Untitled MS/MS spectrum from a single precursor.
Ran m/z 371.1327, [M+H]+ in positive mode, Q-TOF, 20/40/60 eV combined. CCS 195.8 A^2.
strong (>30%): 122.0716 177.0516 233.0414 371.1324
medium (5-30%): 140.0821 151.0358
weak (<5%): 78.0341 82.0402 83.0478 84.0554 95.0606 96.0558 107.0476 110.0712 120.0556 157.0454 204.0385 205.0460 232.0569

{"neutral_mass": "370.1241", "precursor_ion": "C19H17F2N4O2+", "fragments": "233.0414 C13H7F2O2+; 177.0516 C11H7F2+; 122.0716 C6H8N3+", "formula": "C19H16F2N4O2", "rdbe": "13", "groups": "amide, benzene ring, aryl fluoride", "smiles": "c1(C(=O)NC2CCc3ncnn3C2)ccc(Oc2ccc(F)c(F)c2)cc1"}
